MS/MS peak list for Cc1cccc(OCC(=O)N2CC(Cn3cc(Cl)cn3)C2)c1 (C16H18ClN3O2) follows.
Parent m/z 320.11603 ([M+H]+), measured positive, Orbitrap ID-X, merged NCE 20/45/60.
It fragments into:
56.04927:14 = C3H6N+ / 91.05389:3 = C7H7+ / 111.06761:9 = C6H9NO+ / 115.00547:6 = C4H4ClN2+ / 121.06458:10 = C8H9O+ / 141.02118:55 = C6H6ClN2+ / 153.02130:4 = C7H6ClN2+ / 155.03691:6 = C7H8ClN2+
173.04767:7 / 173.09621:4 / 218.11765:8 = C13H16NO2+ / 320.11641:100 = C16H19ClN3O2+
